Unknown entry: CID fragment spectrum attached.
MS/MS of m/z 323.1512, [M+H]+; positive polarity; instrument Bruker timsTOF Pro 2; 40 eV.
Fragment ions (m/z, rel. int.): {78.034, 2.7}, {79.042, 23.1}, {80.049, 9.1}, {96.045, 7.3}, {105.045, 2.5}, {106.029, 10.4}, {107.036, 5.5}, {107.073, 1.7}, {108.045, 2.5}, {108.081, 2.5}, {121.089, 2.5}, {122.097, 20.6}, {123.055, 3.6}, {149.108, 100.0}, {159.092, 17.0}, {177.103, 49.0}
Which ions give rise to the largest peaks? 177.103 C10H13N2O+; 159.092 C10H11N2+; 149.108 C9H13N2+; 123.055 C6H7N2O+; 106.029 C6H4NO+; 96.045 C5H6NO+; 80.049 C5H6N+; 79.042 C5H5N+
Give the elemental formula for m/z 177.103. C10H13N2O+
Assign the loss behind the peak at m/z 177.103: C8H6N2O
Molecular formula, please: C18H18N4O2
Groups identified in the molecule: amide; benzene ring; pyridine
Write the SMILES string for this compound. CC(C)C(NC(=O)c1ccncc1)c1nc(-c2ccccc2)no1
